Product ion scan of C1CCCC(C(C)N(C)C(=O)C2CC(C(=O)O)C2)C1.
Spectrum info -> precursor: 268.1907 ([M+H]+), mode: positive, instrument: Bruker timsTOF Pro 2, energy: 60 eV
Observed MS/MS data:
over 30%:
81.0342 84.0818 112.0766
5 to 30%:
69.0718 83.0504 94.0655 97.0530 99.0442
up to 5%:
68.0513 95.0734 109.1027 110.0600 111.0681 140.0713
Ion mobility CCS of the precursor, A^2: 166.0
